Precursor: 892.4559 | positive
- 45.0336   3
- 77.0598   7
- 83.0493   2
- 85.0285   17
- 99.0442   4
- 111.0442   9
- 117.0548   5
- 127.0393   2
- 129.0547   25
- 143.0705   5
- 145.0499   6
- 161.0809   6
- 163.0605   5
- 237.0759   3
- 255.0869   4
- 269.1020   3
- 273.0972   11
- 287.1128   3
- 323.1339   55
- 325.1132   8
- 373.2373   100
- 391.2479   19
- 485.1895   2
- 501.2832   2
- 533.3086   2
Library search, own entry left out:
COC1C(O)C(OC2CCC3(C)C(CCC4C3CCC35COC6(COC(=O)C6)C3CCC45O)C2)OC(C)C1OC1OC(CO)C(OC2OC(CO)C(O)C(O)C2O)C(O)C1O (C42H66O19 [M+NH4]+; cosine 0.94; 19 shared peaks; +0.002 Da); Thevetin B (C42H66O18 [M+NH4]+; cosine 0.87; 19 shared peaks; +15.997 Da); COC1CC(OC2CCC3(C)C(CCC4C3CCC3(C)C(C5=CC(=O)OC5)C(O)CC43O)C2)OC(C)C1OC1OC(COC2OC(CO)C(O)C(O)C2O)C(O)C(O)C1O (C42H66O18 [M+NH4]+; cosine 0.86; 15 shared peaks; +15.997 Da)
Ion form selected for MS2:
[M+NH4]+
Exact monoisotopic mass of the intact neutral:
874.4198
Formula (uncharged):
C42H66O19
What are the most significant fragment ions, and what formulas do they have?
391.2479 C23H35O5+; 373.2373 C23H33O4+; 325.1132 C12H21O10+; 129.0547 C6H9O3+; 85.0285 C4H5O2+
State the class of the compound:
Carbohydrates and carbohydrate conjugates
Connectivity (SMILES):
COC1C(O)C(OC2CCC3(C)C(CCC45CCC6C7(COC(=O)C7)OC4(O)C6(C)CCC35)C2)OC(C)C1OC1OC(CO)C(OC2OC(CO)C(O)C(O)C2O)C(O)C1O
MS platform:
Orbitrap ID-X
CE:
NCE 15
